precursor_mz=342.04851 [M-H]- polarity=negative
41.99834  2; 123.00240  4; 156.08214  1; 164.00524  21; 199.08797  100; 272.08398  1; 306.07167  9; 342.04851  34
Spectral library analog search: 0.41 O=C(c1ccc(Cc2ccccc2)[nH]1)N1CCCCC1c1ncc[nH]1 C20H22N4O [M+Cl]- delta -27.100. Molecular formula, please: C17H14ClN3OS. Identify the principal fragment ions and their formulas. 306.07167 C17H12N3OS-; 199.08797 C12H11N2O-; 123.00240 C5H3N2S-. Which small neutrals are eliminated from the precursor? ClH (hydrogen chloride) to 306.07167. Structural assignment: O=C(CNc1cccc2ccccc12)NN=Cc1ccc(Cl)s1. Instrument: Orbitrap ID-X. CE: 20% (normalized).
